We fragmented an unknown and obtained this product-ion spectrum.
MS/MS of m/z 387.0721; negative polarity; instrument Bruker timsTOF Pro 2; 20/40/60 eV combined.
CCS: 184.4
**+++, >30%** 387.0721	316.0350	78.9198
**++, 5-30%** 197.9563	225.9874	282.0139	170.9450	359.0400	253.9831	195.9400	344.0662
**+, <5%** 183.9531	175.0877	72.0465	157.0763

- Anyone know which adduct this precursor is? [M-H]-
- Parent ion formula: C19H20BrN2O2-
- Give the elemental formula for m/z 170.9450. C6H4BrO-
- Which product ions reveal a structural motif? 78.9198 = bromide
- What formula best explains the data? C19H21BrN2O2
- IHD? 10
- Functional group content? amide, primary amine, benzene ring, aryl bromide
- Give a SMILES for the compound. CC(C(=O)NC1CCOc2ccc(Br)cc21)C(N)c1ccccc1
- Compound: 3-amino-N-(6-bromo-3,4-dihydro-2H-1-benzopyran-4-yl)-2-methyl-3-phenylpropanamide
